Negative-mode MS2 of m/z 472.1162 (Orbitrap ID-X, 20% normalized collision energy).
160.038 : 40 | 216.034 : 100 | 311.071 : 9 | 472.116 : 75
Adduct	[M-H]-
Candidate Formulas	C20H22F3N3O5S (+0.5 ppm), C13H26Cl2N9O4P (+2.6 ppm), C19H20FN9OS2 (+3.9 ppm); 167 CHNOPSFCl formulas within 5 ppm
Formula	C20H22F3N3O5S
Groups	ester, amide, sulfonamide, benzene ring, pyrrolidine, trifluoromethyl
Name	ETHYL 1-METHYL-4-[(2-{[3-(TRIFLUOROMETHYL)PHENYL]CARBAMOYL}PYRROLIDIN-1-YL)SULFONYL]-1H-PYRROLE-2-CARBOXYLATE
Smiles	CCOC(=O)c1cc(S(=O)(=O)N2CCCC2C(=O)Nc2cccc(C(F)(F)F)c2)cn1C
